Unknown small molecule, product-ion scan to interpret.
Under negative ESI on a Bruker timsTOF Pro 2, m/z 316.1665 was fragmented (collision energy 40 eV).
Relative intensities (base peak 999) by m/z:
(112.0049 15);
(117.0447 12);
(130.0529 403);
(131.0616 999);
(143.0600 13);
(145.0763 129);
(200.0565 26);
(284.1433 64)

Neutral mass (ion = [M-H]-): 316.1665 + 1.0073 = 317.1738 Da.
23 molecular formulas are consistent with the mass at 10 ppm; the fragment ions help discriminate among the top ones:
C17H23N3O3 -0.5 ppm, 98%
C10H23N9OS -2.7 ppm, 97%
C15H28NO4P -5.7 ppm, 98%
C16H28ClNO3 -6.3 ppm, 98%
Candidate C17H23N3O3 preferred (-0.5 ppm, RDBE 8); candidates such as C15H28NO4P achieve the same coverage only with more heteroatom kinds.
Which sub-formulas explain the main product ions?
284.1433 C16H18N3O2-, loss of methanol (CH4O)
145.0763 C9H9N2-, loss of C8H13NO3
131.0616 C8H7N2-, loss of C9H15NO3
130.0529 C5H8NO3-, loss of C12H14N2
Annotation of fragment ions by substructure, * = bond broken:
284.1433 *C(=O)C(CC(C)C)NC(=O)Cn1c(C)nc2ccccc21
145.0763 *Cn1c(C)nc2ccccc21
131.0616 *n1c(C)nc2ccccc21
Identified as COC(=O)C(CC(C)C)NC(=O)Cn1c(C)nc2ccccc21 (molecular formula C17H23N3O3).
